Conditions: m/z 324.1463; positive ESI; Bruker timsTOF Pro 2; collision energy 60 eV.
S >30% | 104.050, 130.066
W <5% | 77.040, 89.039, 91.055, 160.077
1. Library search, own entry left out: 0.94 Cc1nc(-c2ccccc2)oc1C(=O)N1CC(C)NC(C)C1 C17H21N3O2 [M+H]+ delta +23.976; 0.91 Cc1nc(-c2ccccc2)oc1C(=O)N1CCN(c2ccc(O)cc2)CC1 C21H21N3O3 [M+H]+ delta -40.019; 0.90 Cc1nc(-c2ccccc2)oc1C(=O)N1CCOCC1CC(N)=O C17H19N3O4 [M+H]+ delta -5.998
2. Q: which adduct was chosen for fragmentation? [M+H]+
3. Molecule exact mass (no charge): 323.1382
4. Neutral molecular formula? C17H17N5O2
5. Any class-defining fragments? 77.040 = phenyl
6. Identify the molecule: N-[(3-cyclopropyl-1H-1,2,4-triazol-5-yl)methyl]-4-methyl-2-phenyl-1,3-oxazole-5-carboxamide
7. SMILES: Cc1nc(-c2ccccc2)oc1C(=O)NCc1nc(C2CC2)n[nH]1
